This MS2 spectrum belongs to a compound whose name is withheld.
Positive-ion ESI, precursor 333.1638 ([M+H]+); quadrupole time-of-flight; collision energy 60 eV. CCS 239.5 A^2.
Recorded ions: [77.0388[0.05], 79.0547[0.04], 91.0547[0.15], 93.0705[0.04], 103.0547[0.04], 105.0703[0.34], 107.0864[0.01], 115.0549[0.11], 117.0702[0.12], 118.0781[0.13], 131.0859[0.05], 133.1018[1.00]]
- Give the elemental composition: C18H24N2O2S
- Notes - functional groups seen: secondary amine, sulfonamide, benzene ring
- What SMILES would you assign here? Cc1cc(C)c(CNCCc2ccc(S(N)(=O)=O)cc2)c(C)c1
